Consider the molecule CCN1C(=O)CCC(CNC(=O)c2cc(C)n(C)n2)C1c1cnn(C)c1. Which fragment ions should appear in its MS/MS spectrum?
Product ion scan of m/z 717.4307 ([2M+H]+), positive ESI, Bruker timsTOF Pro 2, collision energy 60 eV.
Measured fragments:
- 123.0553 | 215 C6H7N2O+
- 133.0765 | 657 C8H9N2+
- 137.1078 | 38 C8H13N2+
- 147.0902 | 44 C9H11N2+
- 149.1081 | 138 C9H13N2+
- 152.0827 | 78 C7H10N3O+
- 163.0867 | 54 C9H11N2O+
- 175.0865 | 201 C10H11N2O+
- 177.1020 | 52 C10H13N2O+
- 208.1450 | 473 C11H18N3O+
- 220.1451 | 999 C12H18N3O+
CCS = 284.2
